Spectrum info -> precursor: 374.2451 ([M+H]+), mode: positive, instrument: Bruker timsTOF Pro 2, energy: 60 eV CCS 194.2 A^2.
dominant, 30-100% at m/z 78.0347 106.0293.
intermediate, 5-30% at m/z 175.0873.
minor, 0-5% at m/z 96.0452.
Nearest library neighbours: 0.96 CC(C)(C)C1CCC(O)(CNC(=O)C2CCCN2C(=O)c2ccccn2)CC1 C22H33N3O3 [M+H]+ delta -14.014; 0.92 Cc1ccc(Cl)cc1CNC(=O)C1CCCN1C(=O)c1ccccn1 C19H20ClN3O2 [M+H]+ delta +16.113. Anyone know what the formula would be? C21H31N3O3. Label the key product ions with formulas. 175.0873 C10H11N2O+; 106.0293 C6H4NO+; 78.0347 C5H4N+. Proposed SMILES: CCCOC1(CNC(=O)C2CCCN2C(=O)c2ccccn2)CCCCC1.
